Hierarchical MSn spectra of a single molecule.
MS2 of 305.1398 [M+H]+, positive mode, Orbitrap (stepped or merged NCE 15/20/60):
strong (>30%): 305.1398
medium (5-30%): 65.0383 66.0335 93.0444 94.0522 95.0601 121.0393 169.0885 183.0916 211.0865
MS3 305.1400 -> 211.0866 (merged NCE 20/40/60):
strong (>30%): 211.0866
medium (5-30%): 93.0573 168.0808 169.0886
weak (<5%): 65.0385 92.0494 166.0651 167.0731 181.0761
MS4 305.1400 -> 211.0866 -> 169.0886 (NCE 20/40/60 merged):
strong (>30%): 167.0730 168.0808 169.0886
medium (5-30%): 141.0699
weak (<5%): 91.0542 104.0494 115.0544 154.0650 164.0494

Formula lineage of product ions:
C18H17N4O+ -(C5H6N2)-> C13H11N2O+ -(CNO)-> C12H11N+
Q: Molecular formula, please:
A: C18H16N4O
Q: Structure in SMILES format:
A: Cc1nnccc1C(=O)Nc1ccc(Cc2ccncc2)cc1
